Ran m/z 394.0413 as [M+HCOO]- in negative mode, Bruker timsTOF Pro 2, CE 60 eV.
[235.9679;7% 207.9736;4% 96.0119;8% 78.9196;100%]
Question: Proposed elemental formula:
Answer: C15H16BrN3O2
Question: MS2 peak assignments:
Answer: 78.9196 Br-
Question: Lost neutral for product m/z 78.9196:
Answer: C16H17N3O4
Question: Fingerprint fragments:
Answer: 78.9196 = bromide
Question: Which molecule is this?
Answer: 1-(4-bromo-2,3-dihydro-1H-inden-1-yl)-3-[(3-methyl-1,2-oxazol-5-yl)methyl]urea
Question: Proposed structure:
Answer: Cc1cc(CNC(=O)NC2CCc3c(Br)cccc32)on1
